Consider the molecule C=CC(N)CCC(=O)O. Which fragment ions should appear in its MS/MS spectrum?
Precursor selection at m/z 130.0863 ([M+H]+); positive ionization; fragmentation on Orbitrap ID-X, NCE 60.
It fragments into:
small (≤ 5 %): 42.0337; 55.0176
medium (5–30 %): 43.0177; 43.0541
large (> 30 %): 41.0384; 53.0384; 65.0383; 67.0539; 71.0488
